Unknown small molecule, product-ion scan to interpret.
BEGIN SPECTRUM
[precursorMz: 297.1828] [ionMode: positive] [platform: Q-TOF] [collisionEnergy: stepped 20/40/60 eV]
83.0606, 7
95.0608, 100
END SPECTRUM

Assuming [M+H]+, subtracting the adduct gives 297.1828 - 1.0073 = 296.1755 Da for the neutral.
Within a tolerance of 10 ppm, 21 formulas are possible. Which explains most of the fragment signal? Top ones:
C16H20N6 +2.0 ppm, 100%
C15H25ClN4 -4.2 ppm, 100%
C15H24N2O4 +6.5 ppm, 100%
Parsimony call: C16H20N6 (+2.0 ppm, RDBE 10) beats C15H25ClN4, which covers the fragments equally but needs more heteroatom kinds.
Breaking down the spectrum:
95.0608 C5H7N2+, loss of C11H14N4
83.0606 C4H7N2+, loss of C12H14N4
Record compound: 6-(4-{[(1-methyl-1H-imidazol-5-yl)methyl]amino}piperidin-1-yl)pyridine-3-carbonitrile [C16H20N6] Cn1cncc1CNC1CCN(c2ccc(C#N)cn2)CC1
